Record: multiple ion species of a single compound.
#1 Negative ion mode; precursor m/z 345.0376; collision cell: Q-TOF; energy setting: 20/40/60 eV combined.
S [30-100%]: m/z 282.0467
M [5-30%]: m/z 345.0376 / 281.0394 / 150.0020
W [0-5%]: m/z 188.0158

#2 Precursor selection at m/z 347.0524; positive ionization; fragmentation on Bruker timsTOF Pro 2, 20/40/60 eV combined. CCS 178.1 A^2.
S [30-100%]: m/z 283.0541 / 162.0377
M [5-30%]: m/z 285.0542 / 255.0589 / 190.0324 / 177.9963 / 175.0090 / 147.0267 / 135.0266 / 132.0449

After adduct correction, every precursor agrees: 346.0449 from 345.0376 as [M-H]-; 346.0451 from 347.0524 as [M+H]+.
Formula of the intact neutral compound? C16H14N2O3S2. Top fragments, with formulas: from the [M-H]- precursor, 282.0467 C15H10N2O2S-, 281.0394 C15H9N2O2S-, 150.0020 C7H4NOS-. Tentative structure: CS(=O)Cc1cccc(NC(=O)c2csc(-c3ccoc3)n2)c1. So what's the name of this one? 2-(furan-3-yl)-N-[3-(methanesulfinylmethyl)phenyl]-1,3-thiazole-4-carboxamide.
